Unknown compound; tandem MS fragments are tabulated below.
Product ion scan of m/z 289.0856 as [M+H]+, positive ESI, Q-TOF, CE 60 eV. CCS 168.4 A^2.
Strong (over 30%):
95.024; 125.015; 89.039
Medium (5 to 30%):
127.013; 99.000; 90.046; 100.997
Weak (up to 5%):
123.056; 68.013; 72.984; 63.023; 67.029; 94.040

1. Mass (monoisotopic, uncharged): 288.0778
2. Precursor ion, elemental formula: C14H14ClN4O+
3. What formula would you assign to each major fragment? 125.015 C7H6Cl+, 90.046 C7H6+, 89.039 C7H5+, 68.013 C3H2NO+
4. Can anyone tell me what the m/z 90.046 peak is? C7H6+
5. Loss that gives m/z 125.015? C7H8N4O
6. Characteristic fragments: 125.015 = chlorobenzyl
7. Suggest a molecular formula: C14H13ClN4O
8. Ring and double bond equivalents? 10
9. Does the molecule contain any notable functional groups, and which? benzene ring, pyrazole, aryl chloride
10. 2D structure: CCn1cc(-c2nc(Cc3ccc(Cl)cc3)no2)cn1
